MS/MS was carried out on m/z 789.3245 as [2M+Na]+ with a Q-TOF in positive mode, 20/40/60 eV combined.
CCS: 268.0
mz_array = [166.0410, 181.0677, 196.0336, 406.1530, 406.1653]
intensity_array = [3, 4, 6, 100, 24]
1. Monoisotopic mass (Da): 383.1667
2. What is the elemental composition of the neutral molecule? C21H25N3O2S
3. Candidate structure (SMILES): O=C(CN1CCN(C(=O)CSc2ccc3ccccc3c2)CC1)NC1CC1
